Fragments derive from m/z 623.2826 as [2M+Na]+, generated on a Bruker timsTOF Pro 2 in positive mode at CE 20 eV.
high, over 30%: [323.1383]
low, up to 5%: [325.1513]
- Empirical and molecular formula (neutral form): C17H20N2O3
